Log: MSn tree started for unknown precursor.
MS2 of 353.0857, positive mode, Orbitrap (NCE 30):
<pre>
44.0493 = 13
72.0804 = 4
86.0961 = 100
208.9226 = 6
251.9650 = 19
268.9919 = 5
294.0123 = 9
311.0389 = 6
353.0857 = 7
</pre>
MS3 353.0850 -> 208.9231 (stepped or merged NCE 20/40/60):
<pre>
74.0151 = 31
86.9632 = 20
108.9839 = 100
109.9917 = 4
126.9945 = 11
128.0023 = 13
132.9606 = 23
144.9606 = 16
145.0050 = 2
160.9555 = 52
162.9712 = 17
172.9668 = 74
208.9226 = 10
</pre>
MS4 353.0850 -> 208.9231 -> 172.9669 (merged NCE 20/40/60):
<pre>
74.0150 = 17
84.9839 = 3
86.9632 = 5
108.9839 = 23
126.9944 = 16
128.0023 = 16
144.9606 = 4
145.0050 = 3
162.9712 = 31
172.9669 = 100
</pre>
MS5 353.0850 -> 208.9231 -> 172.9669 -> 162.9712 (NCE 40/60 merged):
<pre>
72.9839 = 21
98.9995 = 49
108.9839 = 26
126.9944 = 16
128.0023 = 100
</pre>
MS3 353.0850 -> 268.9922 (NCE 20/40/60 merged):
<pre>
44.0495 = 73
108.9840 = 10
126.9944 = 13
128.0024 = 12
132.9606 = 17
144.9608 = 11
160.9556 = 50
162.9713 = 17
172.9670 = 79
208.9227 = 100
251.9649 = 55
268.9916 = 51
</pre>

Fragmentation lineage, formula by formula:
C14H23Cl2N2O2S+ -(C8H20N2)-> C6H3Cl2O2S+
C14H23Cl2N2O2S+ -(C6H12)-> C8H11Cl2N2O2S+
1. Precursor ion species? [M+H]+
2. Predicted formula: C14H22Cl2N2O2S
3. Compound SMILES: CC(C)NCCN(C(C)C)S(=O)(=O)c1ccc(Cl)cc1Cl
